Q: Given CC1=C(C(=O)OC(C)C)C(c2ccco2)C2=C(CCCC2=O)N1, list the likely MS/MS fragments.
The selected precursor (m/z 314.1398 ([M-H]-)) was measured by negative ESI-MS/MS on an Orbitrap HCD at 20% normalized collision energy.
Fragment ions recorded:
314.1387 100 C18H20NO4-
254.0806 3 C15H12NO3-
246.1124 43 C14H16NO3-
67.0183 3 C4H3O-
